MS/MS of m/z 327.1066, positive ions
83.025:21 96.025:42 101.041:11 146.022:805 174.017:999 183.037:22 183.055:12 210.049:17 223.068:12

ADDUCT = [M+H]+
FORMULA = C14H13F3N4O2
FRAGMENTS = 174.017 C7H3F3NO+, 146.022 C6H3F3N+
SMILES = C1C(c2nc(C)no2)CCN1C(=O)c1cccnc1C(F)(F)F
INSTRUMENT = Bruker timsTOF Pro 2
COLLISION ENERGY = 40 eV
CCS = 160.8
